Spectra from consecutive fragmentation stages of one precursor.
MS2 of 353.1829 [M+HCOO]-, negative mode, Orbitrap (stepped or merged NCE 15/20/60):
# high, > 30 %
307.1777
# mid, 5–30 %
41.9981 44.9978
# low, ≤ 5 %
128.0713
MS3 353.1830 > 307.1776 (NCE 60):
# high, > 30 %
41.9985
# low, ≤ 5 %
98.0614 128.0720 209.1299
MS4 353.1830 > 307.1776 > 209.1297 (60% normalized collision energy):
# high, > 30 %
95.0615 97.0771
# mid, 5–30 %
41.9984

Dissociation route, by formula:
C16H25N4O5- -(CH2O2)-> C15H23N4O3- -(C4H6N2O)-> C11H17N2O2-
formula: C15H24N4O3
smiles: N(CC)C(=O)N1CCCCC1c1nnc(C2CCOCC2)o1
